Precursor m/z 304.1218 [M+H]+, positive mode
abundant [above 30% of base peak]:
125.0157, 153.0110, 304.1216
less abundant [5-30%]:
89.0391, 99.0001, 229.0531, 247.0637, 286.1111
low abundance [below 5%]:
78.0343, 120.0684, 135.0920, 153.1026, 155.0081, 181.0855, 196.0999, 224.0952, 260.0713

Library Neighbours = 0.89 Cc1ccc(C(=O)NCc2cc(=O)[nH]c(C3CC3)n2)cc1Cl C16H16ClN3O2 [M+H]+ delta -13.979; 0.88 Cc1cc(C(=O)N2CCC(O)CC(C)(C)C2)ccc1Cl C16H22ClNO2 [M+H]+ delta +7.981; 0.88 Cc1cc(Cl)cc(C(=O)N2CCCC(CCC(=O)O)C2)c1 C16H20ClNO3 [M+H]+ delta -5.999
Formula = C16H18ClN3O
Diagnostic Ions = 125.0157 = chlorobenzyl
Rdbe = 9
Smiles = Cc1ccc(C(=O)Nc2cc(CN(C)C)ccn2)c(Cl)c1
Name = 2-chloro-N-{4-[(dimethylamino)methyl]pyridin-2-yl}-4-methylbenzamide
Instrument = Bruker timsTOF Pro 2
Collision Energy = 20/40/60 eV combined
Ccs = 173.5
